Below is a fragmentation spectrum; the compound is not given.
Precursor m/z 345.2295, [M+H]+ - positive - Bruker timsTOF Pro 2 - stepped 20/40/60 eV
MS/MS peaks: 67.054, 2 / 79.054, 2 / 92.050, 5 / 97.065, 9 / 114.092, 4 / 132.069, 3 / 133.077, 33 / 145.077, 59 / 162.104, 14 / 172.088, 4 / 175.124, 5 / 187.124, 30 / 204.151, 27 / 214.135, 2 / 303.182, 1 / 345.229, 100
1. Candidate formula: C19H28N4O2
2. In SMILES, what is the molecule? CC(C)n1c(CCNC(=O)C(N)C2CCOCC2)nc2ccccc21
